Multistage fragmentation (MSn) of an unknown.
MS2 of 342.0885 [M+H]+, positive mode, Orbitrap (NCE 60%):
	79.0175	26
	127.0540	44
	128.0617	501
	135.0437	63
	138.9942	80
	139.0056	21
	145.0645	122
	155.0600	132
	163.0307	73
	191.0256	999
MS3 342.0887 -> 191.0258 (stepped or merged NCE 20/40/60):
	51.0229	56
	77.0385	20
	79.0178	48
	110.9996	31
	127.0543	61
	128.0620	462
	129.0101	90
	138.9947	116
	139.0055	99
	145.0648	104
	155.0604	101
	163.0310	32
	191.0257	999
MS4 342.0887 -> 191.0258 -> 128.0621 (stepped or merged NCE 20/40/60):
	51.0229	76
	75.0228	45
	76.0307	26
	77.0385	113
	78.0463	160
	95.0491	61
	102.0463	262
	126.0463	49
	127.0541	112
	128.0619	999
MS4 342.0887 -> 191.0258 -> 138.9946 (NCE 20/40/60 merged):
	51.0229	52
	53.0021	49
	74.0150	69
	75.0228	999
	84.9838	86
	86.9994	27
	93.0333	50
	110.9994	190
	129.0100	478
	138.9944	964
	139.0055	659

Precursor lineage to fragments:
C19H17ClNO3+ -(C8H9NO2)-> C11H8ClO+ -(CClO)-> C10H8+
C19H17ClNO3+ -(C8H9NO2)-> C11H8ClO+ -(C4H4)-> C7H4ClO+
Candidate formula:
C19H16ClNO3
Q: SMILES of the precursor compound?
Clc1cccc(-c2ccc(CNCc3ccc4c(c3)OCO4)o2)c1
